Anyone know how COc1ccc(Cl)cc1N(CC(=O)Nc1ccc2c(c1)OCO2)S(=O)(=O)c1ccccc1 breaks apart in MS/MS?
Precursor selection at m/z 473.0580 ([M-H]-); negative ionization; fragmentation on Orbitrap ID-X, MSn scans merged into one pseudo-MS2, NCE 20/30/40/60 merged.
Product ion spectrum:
5-30%: 118.0298, 232.0166
30-100%: 63.9623 [O2S-], 141.0014, 217.0297, 261.0189, 276.0419, 296.0143
